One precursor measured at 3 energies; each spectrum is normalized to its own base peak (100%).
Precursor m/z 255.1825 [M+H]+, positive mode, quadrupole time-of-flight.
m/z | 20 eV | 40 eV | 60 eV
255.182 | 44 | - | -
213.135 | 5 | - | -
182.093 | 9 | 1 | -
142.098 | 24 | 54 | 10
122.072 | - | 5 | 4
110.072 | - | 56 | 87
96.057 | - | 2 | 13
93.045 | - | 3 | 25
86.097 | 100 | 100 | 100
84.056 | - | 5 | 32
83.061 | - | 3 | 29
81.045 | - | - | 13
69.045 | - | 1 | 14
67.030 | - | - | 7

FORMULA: C12H22N4O2
SMILES: COCCn1ccc(NC(=O)CN(C)C(C)C)n1
